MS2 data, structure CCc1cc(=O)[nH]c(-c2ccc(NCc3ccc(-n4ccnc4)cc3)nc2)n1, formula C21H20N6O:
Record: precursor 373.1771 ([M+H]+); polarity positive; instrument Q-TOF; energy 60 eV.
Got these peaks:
158.084 (100, C10H10N2+), 157.077 (75, C10H9N2+), 156.069 (5, C10H8N2+), 130.066 (68), 103.055 (18), 90.047 (10, C7H6+), 89.039 (6, C7H5+), 77.039 (4, C6H5+)
